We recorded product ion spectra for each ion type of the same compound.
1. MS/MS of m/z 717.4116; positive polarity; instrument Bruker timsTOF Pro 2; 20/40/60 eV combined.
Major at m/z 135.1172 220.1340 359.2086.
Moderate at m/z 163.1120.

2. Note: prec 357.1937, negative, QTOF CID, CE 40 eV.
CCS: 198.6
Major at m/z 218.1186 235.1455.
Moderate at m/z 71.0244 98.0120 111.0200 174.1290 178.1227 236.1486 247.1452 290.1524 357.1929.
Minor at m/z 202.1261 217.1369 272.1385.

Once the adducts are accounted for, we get 358.2022 from 717.4116 as [2M+H]+, 358.2010 from 357.1937 as [M-H]-.
Q: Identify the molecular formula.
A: C19H26N4O3
Q: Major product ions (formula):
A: from the [M-H]- precursor, 247.1452 C14H19N2O2-; 235.1455 C13H19N2O2-; 218.1186 C13H16NO2-; 111.0200 C4H3N2O2-; 71.0244 C2H3N2O-
Q: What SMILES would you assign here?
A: O=C(CNC(=O)C12CC3CC(CC(C3)C1)C2)NCc1nc(C2CC2)no1
